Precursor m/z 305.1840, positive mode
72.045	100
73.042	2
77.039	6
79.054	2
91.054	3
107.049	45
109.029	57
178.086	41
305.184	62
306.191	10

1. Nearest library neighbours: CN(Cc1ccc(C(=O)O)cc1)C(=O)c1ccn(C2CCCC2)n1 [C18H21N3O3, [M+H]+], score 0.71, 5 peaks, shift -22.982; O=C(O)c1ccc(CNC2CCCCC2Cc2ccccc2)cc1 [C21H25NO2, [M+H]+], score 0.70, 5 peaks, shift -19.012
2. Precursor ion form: [M+Na]+
3. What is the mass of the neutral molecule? 282.1943
4. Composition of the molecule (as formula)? C15H26N2O3
5. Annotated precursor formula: C15H26N2NaO3+
6. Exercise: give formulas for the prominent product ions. 109.029 C6H5O2+, 107.049 C7H7O+, 72.045 C3H6NO+
7. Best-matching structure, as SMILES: C1CCCC(C(CC(N)=O)NC(=O)CC2CCCO2)C1
8. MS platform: Bruker timsTOF Pro 2
9. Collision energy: 40 eV
10. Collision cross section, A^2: 173.8
